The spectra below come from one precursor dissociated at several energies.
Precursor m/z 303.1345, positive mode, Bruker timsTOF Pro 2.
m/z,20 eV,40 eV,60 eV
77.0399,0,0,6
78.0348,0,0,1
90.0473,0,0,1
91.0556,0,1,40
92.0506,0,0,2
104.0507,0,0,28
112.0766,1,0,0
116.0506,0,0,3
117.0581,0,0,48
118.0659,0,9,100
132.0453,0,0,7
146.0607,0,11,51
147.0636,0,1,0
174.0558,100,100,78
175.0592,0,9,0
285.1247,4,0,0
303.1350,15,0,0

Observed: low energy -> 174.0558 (C10H8NO2+) base peak; high energy -> 118.0659 (C8H8N+) base peak.
adduct	[M+H]+
fragments	174.0558 C10H8NO2+; 146.0607 C9H8NO+; 118.0659 C8H8N+; 117.0581 C8H7N+; 104.0507 C7H6N+; 91.0556 C7H7+
formula	C16H18N2O4
smiles	O=C1CCc2cc(C(=O)N3CCCC(C(=O)O)C3)ccc2N1
